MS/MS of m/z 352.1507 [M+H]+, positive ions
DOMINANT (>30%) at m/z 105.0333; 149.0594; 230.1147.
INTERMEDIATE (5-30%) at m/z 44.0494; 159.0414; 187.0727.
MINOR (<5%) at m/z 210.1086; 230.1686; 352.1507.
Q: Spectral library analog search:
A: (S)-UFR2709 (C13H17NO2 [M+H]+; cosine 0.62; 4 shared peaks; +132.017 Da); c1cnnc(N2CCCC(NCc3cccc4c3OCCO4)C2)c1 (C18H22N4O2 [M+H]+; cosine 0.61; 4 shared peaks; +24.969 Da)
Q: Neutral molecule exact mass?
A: 351.1446
Q: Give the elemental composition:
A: C19H20F3NO2
Q: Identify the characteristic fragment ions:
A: 105.0333 = benzoyl
Q: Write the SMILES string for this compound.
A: CC(Cc1cccc(C(F)(F)F)c1)NCCOC(=O)c1ccccc1
Q: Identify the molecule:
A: benfluorex
Q: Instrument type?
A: Orbitrap ID-X
Q: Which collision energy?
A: NCE 30
